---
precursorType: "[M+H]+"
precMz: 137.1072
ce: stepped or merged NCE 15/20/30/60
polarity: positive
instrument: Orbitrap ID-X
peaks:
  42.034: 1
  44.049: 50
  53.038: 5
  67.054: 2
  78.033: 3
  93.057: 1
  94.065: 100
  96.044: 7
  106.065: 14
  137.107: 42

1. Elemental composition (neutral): C8H12N2
2. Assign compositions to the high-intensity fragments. 106.065 C7H8N+; 94.065 C6H8N+; 44.049 C2H6N+
3. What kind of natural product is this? Alkaloids / Nicotinic acid alkaloids
4. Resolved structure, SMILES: CNCCc1ccccn1
5. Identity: betahistine
6. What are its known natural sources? Caenorhabditis elegans
